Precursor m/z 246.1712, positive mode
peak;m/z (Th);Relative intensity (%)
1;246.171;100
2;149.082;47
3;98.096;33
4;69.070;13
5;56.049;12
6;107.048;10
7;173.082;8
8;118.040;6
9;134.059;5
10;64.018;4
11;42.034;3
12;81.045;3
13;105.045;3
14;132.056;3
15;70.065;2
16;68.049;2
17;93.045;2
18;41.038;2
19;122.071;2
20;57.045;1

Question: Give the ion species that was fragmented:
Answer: [M+H]+
Question: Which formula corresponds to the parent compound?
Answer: C13H19N5
Question: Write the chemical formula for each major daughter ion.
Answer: 149.082 C7H9N4+, 98.096 C6H12N+, 69.070 C5H9+
Question: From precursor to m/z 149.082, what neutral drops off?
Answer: C6H11N
Question: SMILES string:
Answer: CC1CCNCC1N(C)c1ncnc2[nH]ccc12
Question: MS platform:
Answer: Orbitrap ID-X, MSn scans merged into one pseudo-MS2
Question: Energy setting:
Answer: stepped or merged NCE 20/40/45/60
